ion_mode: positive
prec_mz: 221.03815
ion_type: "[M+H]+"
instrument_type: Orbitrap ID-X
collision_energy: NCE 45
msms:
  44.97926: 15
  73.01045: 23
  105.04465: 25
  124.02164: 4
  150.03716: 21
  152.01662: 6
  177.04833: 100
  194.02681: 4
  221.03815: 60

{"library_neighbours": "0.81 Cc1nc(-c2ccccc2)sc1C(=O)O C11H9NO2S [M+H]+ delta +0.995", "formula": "C10H8N2O2S", "fragments": "177.04833 C9H9N2S+", "smiles": "Cc1nc(-c2cccnc2)sc1C(=O)O"}
